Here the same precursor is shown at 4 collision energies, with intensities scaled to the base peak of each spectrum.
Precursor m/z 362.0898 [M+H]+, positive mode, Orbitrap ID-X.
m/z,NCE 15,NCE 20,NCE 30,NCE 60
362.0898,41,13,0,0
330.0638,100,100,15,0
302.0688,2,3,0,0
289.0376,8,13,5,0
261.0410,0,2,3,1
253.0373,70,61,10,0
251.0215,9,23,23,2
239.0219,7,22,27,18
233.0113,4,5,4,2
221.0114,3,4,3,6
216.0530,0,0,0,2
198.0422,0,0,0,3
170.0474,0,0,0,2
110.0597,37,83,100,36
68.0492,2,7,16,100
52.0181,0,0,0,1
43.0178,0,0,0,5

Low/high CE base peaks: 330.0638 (C16H13ClN3O3+) / 68.0492 (C4H6N+).
Label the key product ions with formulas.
330.0638 C16H13ClN3O3+, 253.0373 C11H10ClN2O3+, 251.0215 C11H8ClN2O3+, 239.0219 C10H8ClN2O3+, 110.0597 C6H8NO+, 68.0492 C4H6N+
Proposed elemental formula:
C17H16ClN3O4
Structure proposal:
COC(=O)c1c(NCc2c(C)noc2C)c2cccc(Cl)c2[nH]c1=O
